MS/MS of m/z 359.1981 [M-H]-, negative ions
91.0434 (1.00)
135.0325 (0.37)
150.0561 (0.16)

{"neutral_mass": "360.2049", "formula": "C20H28N2O4", "fragments": "150.0561 C8H8NO2-; 135.0325 C7H5NO2-; 91.0434 C6H5N-", "smiles": "COC(=O)c1cccc(NC(=O)C2(CC(=O)NC(C)(C)C)CCCC2)c1", "instrument": "Bruker timsTOF Pro 2", "collision_energy": "60 eV", "ccs": "192.2"}
